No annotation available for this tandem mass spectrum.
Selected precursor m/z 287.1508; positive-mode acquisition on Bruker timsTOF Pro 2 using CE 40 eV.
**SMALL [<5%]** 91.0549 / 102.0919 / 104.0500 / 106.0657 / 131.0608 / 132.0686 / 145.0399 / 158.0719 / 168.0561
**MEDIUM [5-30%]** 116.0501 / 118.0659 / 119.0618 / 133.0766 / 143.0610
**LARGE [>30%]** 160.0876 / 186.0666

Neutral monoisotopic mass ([M+H]+): 287.1508 - 1.0073 = 286.1435 Da
We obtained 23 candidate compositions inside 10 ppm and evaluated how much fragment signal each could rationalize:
C8H18N10S -0.5 ppm, 19%
C7H20ClFN8O +0.9 ppm, 55%
C15H18N4O2 +1.9 ppm, 97%
C8H15FN10O +7.3 ppm, 99%
C8H23FN6S2 +8.9 ppm, 42%
Tie-break: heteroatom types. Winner C15H18N4O2 (+1.9 ppm, RDBE 9); runner-up C8H15FN10O needs more element kinds.
Annotated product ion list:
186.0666 C10H8N3O+, loss of C5H11NO
160.0876 C9H10N3+, loss of C6H9NO2
158.0719 C9H8N3+, loss of C6H11NO2
143.0610 C9H7N2+, loss of C6H12N2O2
102.0919 C5H12NO+, loss of C10H7N3O
Here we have 3-[(oxolan-3-yl)methyl]-1-(1-phenyl-1H-pyrazol-3-yl)urea, C15H18N4O2, whose SMILES is O=C(NCC1CCOC1)Nc1ccn(-c2ccccc2)n1.
